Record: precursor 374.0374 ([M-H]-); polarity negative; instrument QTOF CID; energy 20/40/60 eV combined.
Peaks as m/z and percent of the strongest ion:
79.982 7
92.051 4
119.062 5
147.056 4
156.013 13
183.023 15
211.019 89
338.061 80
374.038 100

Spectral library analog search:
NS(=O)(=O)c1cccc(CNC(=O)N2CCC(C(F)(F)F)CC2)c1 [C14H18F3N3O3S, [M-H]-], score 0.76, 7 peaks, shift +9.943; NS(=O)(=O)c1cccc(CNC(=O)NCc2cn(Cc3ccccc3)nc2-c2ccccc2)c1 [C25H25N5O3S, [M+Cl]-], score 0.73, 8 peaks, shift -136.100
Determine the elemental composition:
C17H14ClN3O3S
Main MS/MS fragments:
338.061 C17H12N3O3S-; 183.023 C7H7N2O2S-; 156.013 C6H6NO2S-
Which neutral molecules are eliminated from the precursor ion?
ClH (hydrogen chloride) to 338.061
Which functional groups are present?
amide; sulfonamide; benzene ring; pyridine; aryl chloride
What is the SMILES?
NS(=O)(=O)c1cccc(CNC(=O)c2cc(Cl)c3ccccc3n2)c1
